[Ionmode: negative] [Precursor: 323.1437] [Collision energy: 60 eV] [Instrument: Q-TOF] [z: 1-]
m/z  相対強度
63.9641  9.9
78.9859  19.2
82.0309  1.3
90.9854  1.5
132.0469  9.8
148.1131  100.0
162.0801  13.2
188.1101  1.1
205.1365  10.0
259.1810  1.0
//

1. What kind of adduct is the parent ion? [M-H]-
2. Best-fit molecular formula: C16H24N2O3S
3. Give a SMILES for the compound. CCCCc1ccc(NC(=O)CN2CCS(=O)(=O)CC2)cc1
4. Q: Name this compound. N-(4-butylphenyl)-2-(1,1-dioxo-1lambda6-thiomorpholin-4-yl)acetamide
